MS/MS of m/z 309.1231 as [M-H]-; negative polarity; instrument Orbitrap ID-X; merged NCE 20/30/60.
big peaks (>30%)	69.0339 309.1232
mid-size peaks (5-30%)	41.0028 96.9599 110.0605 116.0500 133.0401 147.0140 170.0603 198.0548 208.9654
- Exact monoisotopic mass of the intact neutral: 310.1317
- Precursor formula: C18H17N2O3-
- MS2 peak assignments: 170.0603 C11H8NO-, 110.0605 C6H8NO-, 69.0339 C4H5O-
- Assign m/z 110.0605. C6H8NO-
- Loss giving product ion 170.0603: C7H9NO2
- Formula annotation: C18H18N2O3
- Count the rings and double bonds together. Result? 11
- Present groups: amide; benzene ring; furan
- Molecular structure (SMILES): Cc1noc(C)c1CC(=O)NCc1ccc(-c2ccoc2)cc1
